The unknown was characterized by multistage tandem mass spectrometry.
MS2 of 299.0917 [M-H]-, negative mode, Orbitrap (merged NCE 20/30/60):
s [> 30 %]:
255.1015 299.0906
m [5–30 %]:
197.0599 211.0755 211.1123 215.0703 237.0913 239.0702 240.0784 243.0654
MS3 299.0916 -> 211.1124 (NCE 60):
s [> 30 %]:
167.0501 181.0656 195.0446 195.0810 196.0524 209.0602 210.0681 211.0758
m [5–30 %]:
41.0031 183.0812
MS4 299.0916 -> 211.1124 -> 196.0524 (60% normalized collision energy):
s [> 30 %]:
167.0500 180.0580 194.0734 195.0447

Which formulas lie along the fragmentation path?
C17H15O5- -(C2O4)-> C15H15O-
{"formula": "C17H16O5", "class": "Depsides and depsidones", "smiles": "c1(C)cc(O)c(C)c2c1C(=O)Oc1c(C)c(O)cc(C)c1O2"}
